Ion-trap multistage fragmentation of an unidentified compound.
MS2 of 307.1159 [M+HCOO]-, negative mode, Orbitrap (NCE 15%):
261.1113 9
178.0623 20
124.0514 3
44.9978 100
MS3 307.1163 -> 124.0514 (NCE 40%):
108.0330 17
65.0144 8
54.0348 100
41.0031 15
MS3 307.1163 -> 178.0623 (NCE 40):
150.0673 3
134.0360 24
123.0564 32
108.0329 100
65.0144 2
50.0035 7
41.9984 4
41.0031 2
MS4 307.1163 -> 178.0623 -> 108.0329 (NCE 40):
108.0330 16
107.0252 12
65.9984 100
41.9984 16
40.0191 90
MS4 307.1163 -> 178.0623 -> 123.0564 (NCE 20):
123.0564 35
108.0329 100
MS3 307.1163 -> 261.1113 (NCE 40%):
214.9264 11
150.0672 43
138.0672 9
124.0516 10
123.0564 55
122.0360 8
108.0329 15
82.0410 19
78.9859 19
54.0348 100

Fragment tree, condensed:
C12H15N6O4- -(C7H9N3O3)-> C5H6N3O-
C12H15N6O4- -(C4H7N3O2)-> C8H8N3O2- -(C3H4NO)-> C5H4N2O-
C12H15N6O4- -(C4H7N3O2)-> C8H8N3O2- -(C2HNO)-> C6H7N2O-
C12H15N6O4- -(CH2O2)-> C11H13N6O2-
Neutral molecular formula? C11H14N6O2. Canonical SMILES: n1ccc(OC)nc1N1CC(O)(c2cnnn2C)C1.
